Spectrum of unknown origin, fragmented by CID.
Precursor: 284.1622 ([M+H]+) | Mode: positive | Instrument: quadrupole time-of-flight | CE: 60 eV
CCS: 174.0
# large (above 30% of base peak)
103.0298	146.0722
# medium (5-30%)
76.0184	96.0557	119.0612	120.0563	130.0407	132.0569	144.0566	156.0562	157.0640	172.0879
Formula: C14H17N7
Smiles: Cc1nc(CN2CCN(c3ccc(C#N)cn3)CC2)n[nH]1
